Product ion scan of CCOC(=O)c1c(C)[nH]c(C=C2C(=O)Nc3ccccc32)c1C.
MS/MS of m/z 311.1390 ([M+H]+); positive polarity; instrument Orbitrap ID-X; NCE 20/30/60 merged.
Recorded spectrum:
**Short** 222.079 [C14H10N2O+]; 196.076
**Medium** 239.118 [C15H15N2O+]; 237.103 [C15H13N2O+]; 206.084 [C14H10N2+]; 311.139 [C18H19N2O3+]; 224.095 [C14H12N2O+]; 209.108 [C14H13N2+]; 223.087 [C14H11N2O+]; 282.100 [C16H14N2O3+]; 220.076 [C15H10NO+]; 250.074 [C15H10N2O2+]
**Tall** 265.097 [C16H13N2O2+]; 238.110 [C15H14N2O+]; 221.108 [C15H13N2+]
